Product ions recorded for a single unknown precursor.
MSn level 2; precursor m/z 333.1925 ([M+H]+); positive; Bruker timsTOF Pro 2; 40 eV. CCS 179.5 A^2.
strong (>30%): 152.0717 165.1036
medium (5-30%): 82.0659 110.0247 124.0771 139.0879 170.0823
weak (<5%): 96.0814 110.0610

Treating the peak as [M+H]+ leaves a neutral of 333.1925 - 1.0073 = 332.1852 Da.
Within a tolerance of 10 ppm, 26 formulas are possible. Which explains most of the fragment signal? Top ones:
C10H24N10OS -0.9 ppm, 100%
C17H24N4O3 +1.2 ppm, 100%
C14H25FN4O4 -2.3 ppm, 100%
C12H25ClN8O +3.7 ppm, 100%
Equal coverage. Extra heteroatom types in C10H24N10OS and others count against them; C17H24N4O3 stands (+1.2 ppm, RDBE 8).
Fragment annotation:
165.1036 C9H13N2O+, loss of C8H12N2O2
152.0717 C8H10NO2+, loss of C9H15N3O
139.0879 C7H11N2O+, loss of C10H14N2O2
124.0771 C7H10NO+, loss of C10H15N3O2
110.0610 C6H8NO+, loss of C11H17N3O2
110.0247 C5H4NO2+, loss of C12H21N3O
82.0659 C5H8N+, loss of C12H17N3O3
Which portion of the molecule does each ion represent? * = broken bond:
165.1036 *CCCC(c1nnc(C)o1)C(*)C
152.0717 *C(=O)c1nc(C(C)C)oc1C
124.0771 *c1nc(C(C)C)oc1C
110.0247 *C(=O)c1nc(*)oc1C
Match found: C17H24N4O3 / Cc1nnc(C2CCCN(C(=O)c3nc(C(C)C)oc3C)C2C)o1
